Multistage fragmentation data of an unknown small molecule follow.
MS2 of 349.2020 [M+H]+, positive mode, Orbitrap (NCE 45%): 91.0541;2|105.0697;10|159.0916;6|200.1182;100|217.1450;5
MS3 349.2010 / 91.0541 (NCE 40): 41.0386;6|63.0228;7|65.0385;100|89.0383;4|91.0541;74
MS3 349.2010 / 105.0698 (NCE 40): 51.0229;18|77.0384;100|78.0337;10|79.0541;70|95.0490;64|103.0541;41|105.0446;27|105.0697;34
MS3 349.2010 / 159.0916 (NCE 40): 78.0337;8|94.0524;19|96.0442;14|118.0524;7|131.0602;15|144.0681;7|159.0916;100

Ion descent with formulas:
C21H25N4O+, minus C14H18N4O gives C7H7+
C21H25N4O+, minus C13H16N4O gives C8H9+
formula	C21H24N4O
smiles	Cc1nn(-c2ccccn2)c(C)c1CCNC(=O)CCc1ccccc1
